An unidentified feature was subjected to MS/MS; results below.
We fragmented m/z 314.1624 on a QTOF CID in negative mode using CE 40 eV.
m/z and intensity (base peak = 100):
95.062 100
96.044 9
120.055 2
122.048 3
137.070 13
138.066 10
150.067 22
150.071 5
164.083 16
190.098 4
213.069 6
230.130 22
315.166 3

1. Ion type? [M-H]-
2. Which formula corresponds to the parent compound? C16H21N5O2
3. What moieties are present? amide; pyrrolidine; pyrazole
4. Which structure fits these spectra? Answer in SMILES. C1C2CCCC2(c2nc(C)no2)CN1C(=O)c1n[nH]c(C)c1C
